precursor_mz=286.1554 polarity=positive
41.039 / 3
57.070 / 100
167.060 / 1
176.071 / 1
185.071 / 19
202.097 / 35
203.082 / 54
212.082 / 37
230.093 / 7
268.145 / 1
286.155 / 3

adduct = [M+H]+
neutral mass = 285.1477
formula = C16H19N3O2
fragments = 230.093 C12H12N3O2+; 212.082 C12H10N3O+; 202.097 C11H12N3O+; 185.071 C11H9N2O+; 57.070 C4H9+
neutral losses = C4H8 (butene) to 230.093
diagnostic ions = 57.070 = butyl cation
rdbe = 9
groups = amide, alcohol, pyridine
smiles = CC(C)(C)C(=O)Nc1ccc(-c2cc(CO)ccn2)cn1
instrument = Orbitrap ID-X
collision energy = NCE 45
